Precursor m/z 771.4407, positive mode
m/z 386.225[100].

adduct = [2M+H]+
neutral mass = 385.2166
formula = C22H28FN3O2
instrument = Bruker timsTOF Pro 2
collision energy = 20 eV
ccs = 287.2
